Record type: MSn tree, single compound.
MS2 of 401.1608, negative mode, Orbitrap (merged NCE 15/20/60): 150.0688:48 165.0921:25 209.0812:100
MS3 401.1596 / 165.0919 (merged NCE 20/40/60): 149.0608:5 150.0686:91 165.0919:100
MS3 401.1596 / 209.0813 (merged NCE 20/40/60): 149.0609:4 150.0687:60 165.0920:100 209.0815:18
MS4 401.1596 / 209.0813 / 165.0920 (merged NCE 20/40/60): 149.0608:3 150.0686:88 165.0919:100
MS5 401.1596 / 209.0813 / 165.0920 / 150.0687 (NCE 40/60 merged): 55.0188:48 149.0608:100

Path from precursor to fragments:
C22H25O7-, minus C12H12O5 gives C10H13O2-
C22H25O7-, minus C11H12O3 gives C11H13O4-, minus CO2 gives C10H13O2-, minus CH3 gives C9H10O2-
ADDUCT: [M-H]-
FORMULA: C22H26O7
CLASS: Depsides and depsidones
SMILES: C(=O)(Oc1c(C)c(C)c(C(=O)O)c(OC)c1C)c1c(C)c(C)c(O)c(C)c1OC
